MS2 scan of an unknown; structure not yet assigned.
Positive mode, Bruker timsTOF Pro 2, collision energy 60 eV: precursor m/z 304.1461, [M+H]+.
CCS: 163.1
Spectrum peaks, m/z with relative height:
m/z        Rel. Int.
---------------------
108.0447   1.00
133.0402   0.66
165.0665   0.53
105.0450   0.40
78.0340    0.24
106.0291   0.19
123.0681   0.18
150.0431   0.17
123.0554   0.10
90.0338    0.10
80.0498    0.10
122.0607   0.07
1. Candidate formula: C16H18FN3O2
2. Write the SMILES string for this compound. COc1ccc(CNC(=O)NCCc2cccc(F)c2)cn1
3. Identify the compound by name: 1-[2-(3-fluorophenyl)ethyl]-3-[(6-methoxypyridin-3-yl)methyl]urea
